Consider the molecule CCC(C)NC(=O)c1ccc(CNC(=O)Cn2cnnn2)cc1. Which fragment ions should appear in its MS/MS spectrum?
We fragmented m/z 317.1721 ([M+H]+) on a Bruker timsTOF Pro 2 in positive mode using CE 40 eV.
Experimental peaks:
mz:
90.0464 91.0547 104.0496 105.0337 105.0573 105.0702 106.0656 118.0418 118.0655 131.0496 131.0606 132.0450 134.0605 144.0447 146.0604 159.0555 162.1277 174.0547 188.0820 216.0772
Height:
7 47 9 8 8 8 100 28 9 8 20 36 39 8 11 8 6 6 8 8
CCS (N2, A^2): 170.0
